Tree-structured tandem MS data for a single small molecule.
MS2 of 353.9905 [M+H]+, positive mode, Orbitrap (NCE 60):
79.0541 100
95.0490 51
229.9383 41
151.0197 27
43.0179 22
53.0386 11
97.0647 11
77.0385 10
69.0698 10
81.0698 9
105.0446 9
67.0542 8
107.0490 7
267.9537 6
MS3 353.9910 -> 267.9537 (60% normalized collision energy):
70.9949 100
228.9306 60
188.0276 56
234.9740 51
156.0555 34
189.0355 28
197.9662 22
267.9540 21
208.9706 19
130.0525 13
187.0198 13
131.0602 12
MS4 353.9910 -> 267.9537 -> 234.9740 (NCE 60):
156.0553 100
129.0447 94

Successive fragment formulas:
C13H13BrN3O2S+ -(C4H6O2)-> C9H7BrN3S+ -(HS)-> C9H6BrN3+
Molecular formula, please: C13H12BrN3O2S. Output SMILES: O=C1OC(CSc2nc3ncc(Br)cc3[nH]2)CC12CC2.
